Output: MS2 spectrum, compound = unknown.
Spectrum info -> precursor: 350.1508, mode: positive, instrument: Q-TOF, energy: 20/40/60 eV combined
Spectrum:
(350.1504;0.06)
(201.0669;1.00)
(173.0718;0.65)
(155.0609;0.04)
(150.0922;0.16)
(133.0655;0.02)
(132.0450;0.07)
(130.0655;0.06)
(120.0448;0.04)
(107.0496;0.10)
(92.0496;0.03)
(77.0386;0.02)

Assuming [M+H]+, what neutral mass results? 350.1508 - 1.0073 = 349.1435 Da.
Entry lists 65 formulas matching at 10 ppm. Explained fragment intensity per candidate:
C13H19N9OS +0.6 ppm, 100%
C17H20FN3O4 -0.7 ppm, 100%
C20H19N3O3 +2.5 ppm, 100%
Parsimony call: C20H19N3O3 (+2.5 ppm, RDBE 13) beats C13H19N9OS, which covers the fragments equally but needs more heteroatom kinds.
Key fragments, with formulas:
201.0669 C11H9N2O2+, loss of C9H11NO
173.0718 C10H9N2O+, loss of C10H11NO2
155.0609 C10H7N2+, loss of C10H13NO3
150.0922 C9H12NO+, loss of C11H8N2O2
132.0450 C8H6NO+, loss of C12H14N2O2
130.0655 C9H8N+, loss of C11H12N2O3
107.0496 C7H7O+, loss of C13H13N3O2
Best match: [nH]1c(CCC(=O)N2CC(Oc3ccccc3)C2)nc2ccccc2c1=O [C20H19N3O3]
